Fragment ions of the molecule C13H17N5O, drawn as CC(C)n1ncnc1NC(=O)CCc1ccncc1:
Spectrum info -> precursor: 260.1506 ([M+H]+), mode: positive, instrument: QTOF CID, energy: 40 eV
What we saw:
106.0657 999 C7H8N+
134.0605 741 C8H8NO+
85.0516 286 C2H5N4+
77.0395 31 C6H5+
79.0552 25
78.0345 23 C5H4N+
80.0503 22 C5H6N+
116.0498 21 C8H6N+
